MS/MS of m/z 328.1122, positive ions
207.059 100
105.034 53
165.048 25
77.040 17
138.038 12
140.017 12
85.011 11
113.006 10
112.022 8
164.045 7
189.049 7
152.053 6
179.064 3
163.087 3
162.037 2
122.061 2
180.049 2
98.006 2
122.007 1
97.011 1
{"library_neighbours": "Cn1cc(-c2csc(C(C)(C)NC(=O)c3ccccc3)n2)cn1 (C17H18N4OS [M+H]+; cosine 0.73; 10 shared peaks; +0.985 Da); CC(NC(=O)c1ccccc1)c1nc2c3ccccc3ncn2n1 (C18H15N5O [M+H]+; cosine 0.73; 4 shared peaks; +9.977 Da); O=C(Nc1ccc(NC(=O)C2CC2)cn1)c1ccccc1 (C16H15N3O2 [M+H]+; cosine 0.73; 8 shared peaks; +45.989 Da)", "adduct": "[M+H]+", "formula": "C17H17N3O2S", "fragments": "207.059 C10H11N2OS+, 165.048 C8H9N2S+, 105.034 C7H5O+", "smiles": "Cc1oncc1-c1csc(C(C)CNC(=O)c2ccccc2)n1", "instrument": "Bruker timsTOF Pro 2", "collision_energy": "40 eV", "ccs": "177.4"}
